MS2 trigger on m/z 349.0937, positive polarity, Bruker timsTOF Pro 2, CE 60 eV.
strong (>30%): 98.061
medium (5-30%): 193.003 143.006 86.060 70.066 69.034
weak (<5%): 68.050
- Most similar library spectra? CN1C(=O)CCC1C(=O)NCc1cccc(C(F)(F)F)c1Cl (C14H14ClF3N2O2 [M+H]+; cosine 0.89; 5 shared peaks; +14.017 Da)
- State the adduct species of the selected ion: [M+H]+
- Anyone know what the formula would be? C15H16ClF3N2O2
- Annotate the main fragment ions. 193.003 C8H5ClF3+, 98.061 C5H8NO+, 70.066 C4H8N+
- Telltale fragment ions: 70.066 = pyrrolinium (proline/pyrrolidine immonium)
- Degrees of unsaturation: 7
- Functional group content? amide; lactam; benzene ring; trifluoromethyl; aryl chloride
- Assigned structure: C1(=O)CCCN1CCC(=O)NC(c1ccc(Cl)cc1)C(F)(F)F
- What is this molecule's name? N-[1-(4-chlorophenyl)-2,2,2-trifluoroethyl]-3-(2-oxopyrrolidin-1-yl)propanamide
